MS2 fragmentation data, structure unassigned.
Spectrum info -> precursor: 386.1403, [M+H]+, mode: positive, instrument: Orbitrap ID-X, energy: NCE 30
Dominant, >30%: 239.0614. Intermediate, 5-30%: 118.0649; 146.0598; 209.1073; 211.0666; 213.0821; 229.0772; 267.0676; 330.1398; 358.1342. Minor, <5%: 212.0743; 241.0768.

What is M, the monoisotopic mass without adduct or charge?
385.1339
Note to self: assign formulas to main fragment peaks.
267.0676 C14H8FN4O+, 146.0598 C9H8NO+, 118.0649 C8H8N+
Peak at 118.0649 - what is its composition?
C8H8N+
Q: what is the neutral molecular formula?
C22H16FN5O
What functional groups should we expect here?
amide; benzene ring; pyridine; aryl fluoride
Molecular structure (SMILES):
O=C(c1nnn(-c2ccccc2F)c1-c1ccccn1)N1CCc2ccccc21
